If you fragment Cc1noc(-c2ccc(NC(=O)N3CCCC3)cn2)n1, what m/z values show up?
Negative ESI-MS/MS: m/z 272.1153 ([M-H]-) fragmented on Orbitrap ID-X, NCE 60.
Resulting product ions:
41.998 100
55.030 12
65.014 14
65.998 29
77.014 10
89.014 17
89.998 7
90.022 5
116.025 32
117.009 20
118.017 6
134.035 11
144.020 10
158.035 9
160.015 70
187.025 17
